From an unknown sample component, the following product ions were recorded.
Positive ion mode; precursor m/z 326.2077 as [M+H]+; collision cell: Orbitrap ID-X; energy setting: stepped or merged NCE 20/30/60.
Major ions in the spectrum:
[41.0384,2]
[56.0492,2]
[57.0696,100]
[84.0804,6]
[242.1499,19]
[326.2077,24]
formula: C16H27N3O4
smiles: O=C1N(CCOC)C(=O)CN1C1CCN(C(=O)C(C)(C)C)CC1
name: 1-[1-(2,2-dimethylpropanoyl)piperidin-4-yl]-3-(2-methoxyethyl)imidazolidine-2,4-dione
